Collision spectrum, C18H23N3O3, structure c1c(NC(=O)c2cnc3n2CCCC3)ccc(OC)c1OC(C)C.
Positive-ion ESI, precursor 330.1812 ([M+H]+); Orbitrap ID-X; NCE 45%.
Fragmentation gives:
(288.1346, 100) / (149.0709, 93) / (273.1112, 68) / (123.0916, 62) / (286.1190, 55) / (122.0838, 49) / (138.0550, 42) / (245.1161, 27)
